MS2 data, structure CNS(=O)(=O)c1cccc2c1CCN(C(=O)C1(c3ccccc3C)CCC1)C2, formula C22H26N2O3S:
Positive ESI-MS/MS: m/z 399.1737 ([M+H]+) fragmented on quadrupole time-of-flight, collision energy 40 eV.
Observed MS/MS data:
- abundant (above 30% of base peak): 131.0861 [C10H11+],117.0703 [C9H9+],119.0862 [C9H11+],371.1433 [C20H23N2O3S+],145.1018 [C11H13+],343.1481 [C19H23N2O2S+]
- less abundant (5-30%): 276.1390 [C19H18NO+],225.0697,227.0857,115.0547 [C9H7+],399.1743 [C22H27N2O3S+],212.1074 [C14H14NO+],91.0549 [C7H7+],129.0704 [C10H9+],103.0545 [C8H7+],233.1256
